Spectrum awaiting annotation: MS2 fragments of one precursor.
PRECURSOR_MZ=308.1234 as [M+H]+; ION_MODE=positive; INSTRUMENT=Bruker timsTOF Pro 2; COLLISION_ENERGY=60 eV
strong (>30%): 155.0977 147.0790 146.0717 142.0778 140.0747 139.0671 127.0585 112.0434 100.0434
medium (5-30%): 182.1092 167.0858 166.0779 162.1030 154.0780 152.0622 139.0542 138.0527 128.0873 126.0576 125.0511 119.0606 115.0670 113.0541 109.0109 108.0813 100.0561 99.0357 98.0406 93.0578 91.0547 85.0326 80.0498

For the [M+H]+ case the neutral comes to 308.1234 - 1.0073 = 307.1161 Da.
Entry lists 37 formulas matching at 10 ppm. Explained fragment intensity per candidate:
C12H19F2N3O2S -1.6 ppm, 89%
C15H18FN3OS +2.2 ppm, 95%
C10H13F4N7 -2.4 ppm, 85%
C8H15F2N9S +7.2 ppm, 88%
Fragments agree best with C15H18FN3OS, which has 8 rings plus double bonds and a +2.2 ppm error.
What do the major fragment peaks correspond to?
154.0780 C7H9FN3+, loss of C8H10OS
146.0717 C8H8N3+, loss of C7H11FOS
142.0778 C6H9FN3+, loss of C9H10OS
139.0671 C7H8FN2+, loss of C8H11NOS
112.0434 C5H5FN2+, loss of C10H14NOS
Fragment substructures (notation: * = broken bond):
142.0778 *N(*)c1ncnc(CC)c1F
112.0434 *Cc1ncnc(*)c1F
Our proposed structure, CCc1ncnc(N2CC(C)OC(c3ccsc3)C2)c1F, matches the formula C15H18FN3OS.
Exact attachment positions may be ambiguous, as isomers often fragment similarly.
